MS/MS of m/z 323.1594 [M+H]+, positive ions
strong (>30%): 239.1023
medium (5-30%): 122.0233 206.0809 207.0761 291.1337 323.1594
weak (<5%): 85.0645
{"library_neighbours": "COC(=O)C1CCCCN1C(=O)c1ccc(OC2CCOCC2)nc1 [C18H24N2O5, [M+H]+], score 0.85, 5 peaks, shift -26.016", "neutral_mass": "322.1529", "formula": "C16H22N2O5", "rdbe": "7", "groups": "ester; amide; methoxy; pyridine", "smiles": "COC(=O)CCCNC(=O)c1ccnc(OC2CCOCC2)c1", "instrument": "Orbitrap ID-X", "collision_energy": "15% (normalized)"}
